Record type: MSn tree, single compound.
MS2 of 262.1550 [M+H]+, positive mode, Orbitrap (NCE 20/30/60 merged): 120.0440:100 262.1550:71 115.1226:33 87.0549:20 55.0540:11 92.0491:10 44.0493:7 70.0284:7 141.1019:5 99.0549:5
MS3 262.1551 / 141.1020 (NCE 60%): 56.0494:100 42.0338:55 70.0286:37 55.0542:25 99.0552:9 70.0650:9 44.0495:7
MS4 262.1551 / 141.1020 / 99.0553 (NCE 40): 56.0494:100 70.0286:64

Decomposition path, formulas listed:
C14H20N3O2+, minus C7H7NO gives C7H13N2O+, minus C3H6 gives C4H7N2O+
formula	C14H19N3O2
smiles	CCCC1C(=O)NCCN1C(=O)Cc1ccncc1
